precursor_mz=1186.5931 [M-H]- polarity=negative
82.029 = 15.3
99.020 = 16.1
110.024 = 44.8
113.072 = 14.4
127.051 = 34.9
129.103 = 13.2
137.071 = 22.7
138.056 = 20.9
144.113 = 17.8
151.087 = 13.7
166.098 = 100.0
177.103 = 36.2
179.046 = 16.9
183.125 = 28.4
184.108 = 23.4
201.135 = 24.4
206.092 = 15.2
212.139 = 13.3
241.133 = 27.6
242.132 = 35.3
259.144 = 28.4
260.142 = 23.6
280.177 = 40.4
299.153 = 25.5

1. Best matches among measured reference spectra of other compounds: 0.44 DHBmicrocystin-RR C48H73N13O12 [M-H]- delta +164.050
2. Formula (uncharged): C54H85N13O15S
3. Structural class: Hybrid peptides
4. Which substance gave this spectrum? Eledoisin
5. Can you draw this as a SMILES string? CCC(C)C(NC(=O)C(Cc1ccccc1)NC(=O)C(C)NC(=O)C(CC(=O)O)NC(=O)C(CCCCN)NC(=O)C(CO)NC(=O)C1CCCN1C(=O)C1CCC(=O)N1)C(=O)NCC(=O)NC(CC(C)C)C(=O)NC(CCSC)C(N)=O
6. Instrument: Orbitrap ID-X
7. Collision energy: NCE 60%
